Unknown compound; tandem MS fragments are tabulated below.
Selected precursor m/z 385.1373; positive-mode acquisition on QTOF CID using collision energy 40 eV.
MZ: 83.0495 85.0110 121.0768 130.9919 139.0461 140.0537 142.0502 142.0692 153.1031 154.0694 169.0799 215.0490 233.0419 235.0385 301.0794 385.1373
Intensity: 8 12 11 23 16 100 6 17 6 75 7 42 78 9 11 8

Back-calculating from [M+H]+, 385.1373 - 1.0073 yields a neutral mass of 384.1300 Da.
10 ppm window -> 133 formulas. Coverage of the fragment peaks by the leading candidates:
C13H25FN4O4S2 -0.3 ppm, 97%
C16H21F5N2OS +1.4 ppm, 98%
C14H18F2N8OS +2.1 ppm, 98%
C16H24N4O3S2 +2.7 ppm, 100%
Fragment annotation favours C16H24N4O3S2, with a +2.7 ppm error and RDBE of 7.
Peak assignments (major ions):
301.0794 C11H17N4O2S2+, loss of C5H8O
154.0694 C8H12NS+, loss of C8H13N3O3S
142.0692 C7H12NS+, loss of C9H13N3O3S
140.0537 C7H10NS+, loss of C9H15N3O3S
139.0461 C7H9NS+, loss of C9H16N3O3S
130.9919 C3H3N2O2S+, loss of C13H22N2OS
121.0768 C7H9N2+, loss of C9H16N2O3S2
Suggested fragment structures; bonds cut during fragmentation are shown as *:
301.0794 *n1cc(S(=O)(=O)NCCc2csc(C(C)C)n2)cn1
154.0694 *CCc1csc(C(C)C)n1
142.0692 *Cc1csc(C(C)C)n1
140.0537 *Cc1csc(C(C)C)n1
The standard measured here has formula C16H24N4O3S2 and structure CC(C)c1nc(CCNS(=O)(=O)c2cnn(C3CCOCC3)c2)cs1.
